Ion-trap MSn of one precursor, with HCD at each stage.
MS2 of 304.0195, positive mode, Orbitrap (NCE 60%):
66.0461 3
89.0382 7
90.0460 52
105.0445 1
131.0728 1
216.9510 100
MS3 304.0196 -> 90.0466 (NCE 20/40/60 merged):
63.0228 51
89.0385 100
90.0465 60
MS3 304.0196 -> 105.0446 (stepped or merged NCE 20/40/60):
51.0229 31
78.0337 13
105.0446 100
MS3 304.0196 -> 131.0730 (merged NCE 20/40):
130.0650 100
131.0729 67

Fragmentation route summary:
C11H15INO+ -(C4H9INO)-> C7H6+
C11H15INO+ -(C2H6IO)-> C9H9N+
Q: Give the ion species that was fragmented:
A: [M+H]+
Q: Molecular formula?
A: C11H14INO
Q: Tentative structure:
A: Ic1ccc(CN2CCOCC2)cc1
Q: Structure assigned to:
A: 4-(4-Iodobenzyl)morpholine
